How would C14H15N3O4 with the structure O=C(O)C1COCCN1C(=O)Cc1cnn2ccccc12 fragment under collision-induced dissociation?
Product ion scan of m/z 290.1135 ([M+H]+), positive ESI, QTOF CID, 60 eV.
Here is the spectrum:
|Ion m/z|relative abundance [%]|Annotation|
|-----|-----|-----|
|77.0390|6||
|78.0341|42|C5H4N+|
|86.0608|4|C4H8NO+|
|93.0571|3||
|104.0498|100||
|106.0651|6||
|118.0514|3|C4H8NO3+|
|131.0609|81|C8H7N2+|
|132.0451|4||
|133.0755|5|C8H9N2+|
